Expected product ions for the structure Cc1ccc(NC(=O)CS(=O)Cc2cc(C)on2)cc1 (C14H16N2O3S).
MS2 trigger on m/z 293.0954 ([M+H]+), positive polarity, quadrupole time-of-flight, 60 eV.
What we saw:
91.0545 100 C7H7+
105.0703 60
118.0653 30 C8H8N+
148.0762 25 C9H10NO+
146.0606 24 C9H8NO+
106.0655 23 C7H8N+
93.0575 22 C6H7N+
77.0389 20 C6H5+
82.0290 18 C4H4NO+
79.0542 17 C6H7+
117.0581 17 C8H7N+
133.0530 14 C8H7NO+
108.0807 12 C7H10N+
120.0815 11 C8H10N+
103.0544 9
97.0524 8 C5H7NO+
Collision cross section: 164.1
